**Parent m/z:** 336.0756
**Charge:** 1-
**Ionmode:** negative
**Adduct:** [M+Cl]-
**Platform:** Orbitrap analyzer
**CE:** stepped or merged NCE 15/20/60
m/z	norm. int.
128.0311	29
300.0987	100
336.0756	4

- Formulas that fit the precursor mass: C13H17F2N3OS (+0.5 ppm), C12H19ClF3NO2 (+1.9 ppm), C10H15F4N3O3 (+4.1 ppm), C9H24N3O2PS2 (+4.8 ppm); 19 CHNOPSFCl formulas within 5 ppm
- Best-fit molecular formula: C13H17F2N3OS
- Peak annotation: 300.0987 C13H16F2N3OS-
- Deduced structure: c1c(F)cc(NC(=S)NCCN2CCOCC2)cc1F
- Best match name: 1-(3,5-difluorophenyl)-3-[2-(morpholin-4-yl)ethyl]thiourea
